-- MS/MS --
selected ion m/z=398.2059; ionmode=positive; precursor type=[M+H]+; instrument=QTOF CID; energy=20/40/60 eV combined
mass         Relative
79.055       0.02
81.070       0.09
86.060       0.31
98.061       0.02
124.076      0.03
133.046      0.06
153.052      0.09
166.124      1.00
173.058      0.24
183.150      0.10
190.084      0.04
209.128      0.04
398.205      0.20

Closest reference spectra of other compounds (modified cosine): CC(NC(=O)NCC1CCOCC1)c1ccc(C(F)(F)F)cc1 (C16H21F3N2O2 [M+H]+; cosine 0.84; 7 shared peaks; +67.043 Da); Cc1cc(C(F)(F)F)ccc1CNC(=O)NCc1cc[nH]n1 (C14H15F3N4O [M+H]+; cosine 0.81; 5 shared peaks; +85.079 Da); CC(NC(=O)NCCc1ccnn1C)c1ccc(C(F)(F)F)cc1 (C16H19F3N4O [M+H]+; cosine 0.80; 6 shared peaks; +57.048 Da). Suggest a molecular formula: C20H26F3N3O2. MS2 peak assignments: 209.128 C11H17N2O2+; 190.084 C9H11F3N+; 183.150 C10H19N2O+; 173.058 C9H8F3+; 86.060 C4H8NO+; 81.070 C6H9+. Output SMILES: O=C(NCc1ccccc1CC(F)(F)F)NC1CCCC(N2CCCC2=O)C1.
